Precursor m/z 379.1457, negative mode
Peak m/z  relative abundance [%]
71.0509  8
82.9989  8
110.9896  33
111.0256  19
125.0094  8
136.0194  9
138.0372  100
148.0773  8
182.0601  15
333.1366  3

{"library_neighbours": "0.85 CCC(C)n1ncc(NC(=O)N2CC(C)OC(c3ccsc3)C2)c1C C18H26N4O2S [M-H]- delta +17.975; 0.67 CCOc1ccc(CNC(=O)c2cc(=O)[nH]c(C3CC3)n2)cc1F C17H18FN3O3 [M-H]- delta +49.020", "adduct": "[M+HCOO]-", "candidate_formulas": "C11H17F3N8O (-0.7 ppm), C12H25ClF2N2O4 (+1.2 ppm), C16H22N4O2S (+3.4 ppm), C13H20F2N4O4 (+6.7 ppm), C12H26Cl2F2N4 (-8.3 ppm); 51 CHNOPSFCl formulas within 10 ppm", "formula": "C16H22N4O2S", "fragments": "333.1366 C16H21N4O2S-, 138.0372 C7H8NS-, 110.9896 C5H3OS-, 71.0509 C4H7O-", "neutral_losses": "CH2O2 (formic acid from the adduct) to 333.1366", "groups": "urea; morpholine; thiophene; pyrazole", "smiles": "CC1CN(C(=O)Nc2cnn(C(C)C)c2)CC(c2ccsc2)O1", "instrument": "Bruker timsTOF Pro 2", "collision_energy": "40 eV"}
